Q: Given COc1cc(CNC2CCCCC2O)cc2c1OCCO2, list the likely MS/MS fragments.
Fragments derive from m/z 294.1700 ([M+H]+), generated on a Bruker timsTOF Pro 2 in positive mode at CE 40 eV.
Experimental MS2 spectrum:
strong (>30%): 179.0712 [C10H11O3+]
medium (5-30%): 153.0558 [C8H9O3+] 151.0761 [C9H11O2+]
weak (<5%): 161.0605 [C10H9O2+] 77.0401 [C6H5+] 120.0213 [C7H4O2+] 91.0557 [C7H7+]
